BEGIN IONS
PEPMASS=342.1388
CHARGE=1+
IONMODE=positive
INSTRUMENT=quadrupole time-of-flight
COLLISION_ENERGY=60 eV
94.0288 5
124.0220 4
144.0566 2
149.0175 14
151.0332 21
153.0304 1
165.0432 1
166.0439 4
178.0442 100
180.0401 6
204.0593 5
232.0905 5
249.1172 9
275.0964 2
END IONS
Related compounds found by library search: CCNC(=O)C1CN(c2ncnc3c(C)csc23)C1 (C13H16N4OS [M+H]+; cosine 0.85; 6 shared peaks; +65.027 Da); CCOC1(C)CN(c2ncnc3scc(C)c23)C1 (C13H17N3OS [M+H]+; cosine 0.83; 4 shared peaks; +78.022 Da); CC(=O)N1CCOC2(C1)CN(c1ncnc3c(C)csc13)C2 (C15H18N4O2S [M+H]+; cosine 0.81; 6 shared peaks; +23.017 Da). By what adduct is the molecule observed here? [M+H]+. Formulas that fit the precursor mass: C17H19N5OS (+1.4 ppm), C16H24ClN3OS (-3.9 ppm), C14H17F2N5O3 (+4.6 ppm), C9H15F4N9O (-6.0 ppm); 55 CHNOPSFCl formulas within 10 ppm. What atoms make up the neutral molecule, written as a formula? C17H19N5OS. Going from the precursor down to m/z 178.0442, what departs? C9H12N2O. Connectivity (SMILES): C1(NC(=O)c2ccc[nH]2)CCN(c2ncnc3sc(C)cc23)CC1. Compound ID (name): N-(1-{6-methylthieno[2,3-d]pyrimidin-4-yl}piperidin-4-yl)-1H-pyrrole-2-carboxamide.
